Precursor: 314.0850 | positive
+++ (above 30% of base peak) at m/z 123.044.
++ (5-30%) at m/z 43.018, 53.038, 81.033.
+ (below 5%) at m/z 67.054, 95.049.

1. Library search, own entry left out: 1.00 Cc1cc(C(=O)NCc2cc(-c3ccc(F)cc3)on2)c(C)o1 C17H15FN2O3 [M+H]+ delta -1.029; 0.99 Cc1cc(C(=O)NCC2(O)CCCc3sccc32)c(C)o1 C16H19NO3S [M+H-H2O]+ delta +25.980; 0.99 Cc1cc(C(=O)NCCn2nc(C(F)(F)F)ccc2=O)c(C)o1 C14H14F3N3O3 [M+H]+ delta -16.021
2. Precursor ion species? [M+H-H2O]+
3. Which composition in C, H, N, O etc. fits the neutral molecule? C17H17NO4S
4. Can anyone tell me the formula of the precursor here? C17H16NO3S+
5. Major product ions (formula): 123.044 C7H7O2+, 81.033 C5H5O+, 53.038 C4H5+, 43.018 C2H3O+
6. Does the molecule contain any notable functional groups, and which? amide, alcohol, furan, thiophene
7. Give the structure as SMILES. Cc1cc(C(=O)NCC(O)(c2ccsc2)c2ccco2)c(C)o1
8. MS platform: Orbitrap ID-X
9. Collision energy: 60% (normalized)
